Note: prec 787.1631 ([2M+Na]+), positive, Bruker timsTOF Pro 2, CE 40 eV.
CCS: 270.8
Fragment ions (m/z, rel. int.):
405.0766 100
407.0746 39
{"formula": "C16H19ClN4O3S"}
